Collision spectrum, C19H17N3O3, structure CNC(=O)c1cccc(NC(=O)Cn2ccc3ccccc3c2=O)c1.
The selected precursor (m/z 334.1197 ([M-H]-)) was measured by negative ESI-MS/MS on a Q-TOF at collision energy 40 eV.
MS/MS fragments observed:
strong (>30%): 118.0304 [C7H4NO-] 144.0457 [C9H6NO-]
medium (5-30%): 92.0507 [C6H6N-] 128.0498 [C9H6N-] 149.0714 [C8H9N2O-] 158.0613 [C10H8NO-] 175.0516 [C9H7N2O2-]
